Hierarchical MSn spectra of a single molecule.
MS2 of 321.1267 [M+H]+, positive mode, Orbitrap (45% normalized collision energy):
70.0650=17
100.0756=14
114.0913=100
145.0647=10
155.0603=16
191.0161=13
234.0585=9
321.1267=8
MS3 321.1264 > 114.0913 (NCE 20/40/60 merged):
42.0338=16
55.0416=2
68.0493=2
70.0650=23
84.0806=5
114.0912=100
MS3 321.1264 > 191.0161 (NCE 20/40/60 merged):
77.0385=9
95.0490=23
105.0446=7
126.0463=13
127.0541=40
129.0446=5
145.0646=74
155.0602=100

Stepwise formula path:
C16H21N2O3S+ -(C10H9NO2S)-> C6H12NO+
C16H21N2O3S+ -(C6H14N2O)-> C10H7O2S+
Question: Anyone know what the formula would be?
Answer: C16H20N2O3S
Question: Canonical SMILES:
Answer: O=S(=O)(NCCN1CCOCC1)c1ccc2ccccc2c1
